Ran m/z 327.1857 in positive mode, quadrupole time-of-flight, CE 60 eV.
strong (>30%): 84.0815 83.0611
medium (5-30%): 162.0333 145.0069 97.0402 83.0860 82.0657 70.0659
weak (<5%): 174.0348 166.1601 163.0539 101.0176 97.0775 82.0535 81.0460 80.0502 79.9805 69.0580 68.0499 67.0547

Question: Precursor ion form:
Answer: [M+H]+
Question: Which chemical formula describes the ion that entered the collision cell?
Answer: C15H27N4O2S+
Question: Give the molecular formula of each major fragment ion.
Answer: 162.0333 C4H8N3O2S+, 145.0069 C4H5N2O2S+, 84.0815 C5H10N+, 83.0611 C4H7N2+, 70.0659 C4H8N+
Question: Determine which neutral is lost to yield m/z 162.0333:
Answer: C11H19N
Question: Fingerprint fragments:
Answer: 70.0659 = pyrrolinium (proline/pyrrolidine immonium)
Question: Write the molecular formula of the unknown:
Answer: C15H26N4O2S
Question: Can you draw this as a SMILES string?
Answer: Cn1nccc1S(=O)(=O)NCC1CCCN1C1CCCCC1
